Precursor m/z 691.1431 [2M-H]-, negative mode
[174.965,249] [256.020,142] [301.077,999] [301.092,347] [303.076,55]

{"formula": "C14H19ClN2O4S", "precursor_ion": "C28H37Cl2N4O8S2-", "rdbe": "6", "smiles": "Clc1cccc(S(=O)(=O)N2CC(C(=O)O)CC(N(C)C)C2)c1", "instrument": "Bruker timsTOF Pro 2", "collision_energy": "60 eV", "ccs": "241.9"}
